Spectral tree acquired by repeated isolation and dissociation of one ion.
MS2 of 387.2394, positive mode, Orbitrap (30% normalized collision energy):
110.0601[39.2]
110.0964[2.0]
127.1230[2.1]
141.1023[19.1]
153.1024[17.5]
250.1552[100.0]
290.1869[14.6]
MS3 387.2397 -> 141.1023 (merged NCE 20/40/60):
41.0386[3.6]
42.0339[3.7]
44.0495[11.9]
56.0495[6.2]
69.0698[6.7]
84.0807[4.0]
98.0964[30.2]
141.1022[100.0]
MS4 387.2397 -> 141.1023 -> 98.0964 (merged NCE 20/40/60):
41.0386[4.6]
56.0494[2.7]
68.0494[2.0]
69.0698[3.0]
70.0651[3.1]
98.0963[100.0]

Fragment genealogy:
C21H31N4O3+ -(C14H18N2O2)-> C7H13N2O+ -(CHNO)-> C6H12N+
- Adduct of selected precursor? [M+H]+
- Determine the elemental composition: C21H30N4O3
- Compound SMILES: Cc1nc(CN2CCC(CNC(=O)NCc3cccc(CO)c3)CC2)oc1C
- Structure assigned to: 3-({1-[(4,5-dimethyl-1,3-oxazol-2-yl)methyl]piperidin-4-yl}methyl)-1-{[3-(hydroxymethyl)phenyl]methyl}urea
